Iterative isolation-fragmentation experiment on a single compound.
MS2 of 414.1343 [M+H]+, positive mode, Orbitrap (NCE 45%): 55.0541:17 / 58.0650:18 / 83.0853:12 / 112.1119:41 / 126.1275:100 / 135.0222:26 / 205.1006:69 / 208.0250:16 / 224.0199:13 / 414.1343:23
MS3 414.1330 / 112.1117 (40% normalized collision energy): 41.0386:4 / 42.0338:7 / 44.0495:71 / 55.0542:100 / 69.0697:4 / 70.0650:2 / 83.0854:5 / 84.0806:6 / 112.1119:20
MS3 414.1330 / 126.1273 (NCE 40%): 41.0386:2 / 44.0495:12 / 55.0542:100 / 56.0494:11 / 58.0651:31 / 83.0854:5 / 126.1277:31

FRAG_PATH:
C18H28N3O2S3+, minus C11H14N2O2S3 gives C7H14N+
C18H28N3O2S3+, minus C10H12N2O2S3 gives C8H16N+
Assigned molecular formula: C18H27N3O2S3
SMILES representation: CC(C)c1csc(-c2ccc(S(=O)(=O)NCCN3CCCCC3C)s2)n1
Can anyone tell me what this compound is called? N-[2-(2-METHYLPIPERIDIN-1-YL)ETHYL]-5-[4-(PROPAN-2-YL)-1,3-THIAZOL-2-YL]THIOPHENE-2-SULFONAMIDE
